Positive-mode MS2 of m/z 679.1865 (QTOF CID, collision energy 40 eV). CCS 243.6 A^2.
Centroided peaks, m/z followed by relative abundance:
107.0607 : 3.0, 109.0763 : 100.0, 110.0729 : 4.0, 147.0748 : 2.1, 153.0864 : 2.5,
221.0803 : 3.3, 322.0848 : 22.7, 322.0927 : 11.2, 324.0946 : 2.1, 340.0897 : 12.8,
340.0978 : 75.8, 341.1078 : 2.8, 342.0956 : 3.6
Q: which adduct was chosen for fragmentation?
[2M+H]+
Predicted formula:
C14H17N3O5S
Fragmentation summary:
110.0729 C5H8N3+, 109.0763 C6H9N2+, 107.0607 C6H7N2+
What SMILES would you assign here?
CCc1cc(CNS(=O)(=O)c2ccc(OC)c(C(=O)O)c2)[nH]n1
